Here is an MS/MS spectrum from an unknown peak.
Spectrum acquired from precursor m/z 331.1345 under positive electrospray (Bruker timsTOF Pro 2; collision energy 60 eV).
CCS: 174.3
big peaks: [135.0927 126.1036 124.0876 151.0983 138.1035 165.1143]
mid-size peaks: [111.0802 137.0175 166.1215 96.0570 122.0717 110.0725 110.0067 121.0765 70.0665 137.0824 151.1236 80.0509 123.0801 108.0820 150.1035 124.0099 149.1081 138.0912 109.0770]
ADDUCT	[M+H]+
FORMULA	C15H18N6OS
SMILES	n12c(nnc1C(C)C)CN(CC(=O)Nc1sccc1C#N)CC2
NAME	N-(3-cyanothiophen-2-yl)-2-[3-(propan-2-yl)-5H,6H,7H,8H-[1,2,4]triazolo[4,3-a]pyrazin-7-yl]acetamide
